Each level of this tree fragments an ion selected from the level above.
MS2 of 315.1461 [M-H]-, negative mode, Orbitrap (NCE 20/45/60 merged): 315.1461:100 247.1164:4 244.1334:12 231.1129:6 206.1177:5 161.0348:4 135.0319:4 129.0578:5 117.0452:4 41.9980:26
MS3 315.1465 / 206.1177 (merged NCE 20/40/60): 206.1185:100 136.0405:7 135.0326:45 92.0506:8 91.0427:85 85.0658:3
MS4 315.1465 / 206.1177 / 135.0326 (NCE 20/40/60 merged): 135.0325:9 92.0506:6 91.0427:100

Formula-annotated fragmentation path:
C16H19N4O3-, minus C4H3N3O gives C12H16NO2-, minus C5H11 gives C7H5NO2-
FORMULA	C16H20N4O3
SMILES	CCCCCOC(=O)c1ccc(Nc2nc(=O)[nH]nc2C)cc1
